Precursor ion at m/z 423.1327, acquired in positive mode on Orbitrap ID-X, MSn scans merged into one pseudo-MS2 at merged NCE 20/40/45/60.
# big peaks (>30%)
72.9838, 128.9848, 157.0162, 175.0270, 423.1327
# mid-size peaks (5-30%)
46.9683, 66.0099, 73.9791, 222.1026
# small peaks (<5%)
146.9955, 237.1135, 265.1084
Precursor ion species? [M+H]+. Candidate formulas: C21H19ClN6O2 (-0.9 ppm), C17H30Cl2F2O3S (-1.5 ppm), C10H20F6N4O7 (+4.3 ppm); 114 CHNOPSFCl formulas within 5 ppm. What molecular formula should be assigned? C21H19ClN6O2. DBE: 15. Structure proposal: CCn1cc(Cl)c(C(=O)N2CCc3c(nc4cc(-c5ccccc5)[nH]n4c3=O)C2)n1.
